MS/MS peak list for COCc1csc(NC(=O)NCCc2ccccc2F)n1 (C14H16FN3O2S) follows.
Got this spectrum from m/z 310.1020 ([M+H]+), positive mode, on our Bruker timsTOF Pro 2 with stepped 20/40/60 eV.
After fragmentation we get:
large (>30%) at m/z 113.0180,278.0765.
medium (5-30%) at m/z 70.9966,86.0071.
small (<5%) at m/z 103.0556,123.0614,138.9969,145.0438,310.1036.
